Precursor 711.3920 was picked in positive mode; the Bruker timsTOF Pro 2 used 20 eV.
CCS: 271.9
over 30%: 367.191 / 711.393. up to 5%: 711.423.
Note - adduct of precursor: [2M+Na]+. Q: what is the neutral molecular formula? C19H25FN4O.
